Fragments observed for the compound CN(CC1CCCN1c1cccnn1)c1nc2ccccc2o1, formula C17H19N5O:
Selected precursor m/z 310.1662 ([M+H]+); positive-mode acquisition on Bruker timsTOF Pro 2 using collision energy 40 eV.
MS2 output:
#mass/charge,RelativeIntensity
108.0560,0.050
120.0558,0.068
134.0716,0.045
162.1031,1.000
Ion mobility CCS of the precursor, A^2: 168.0
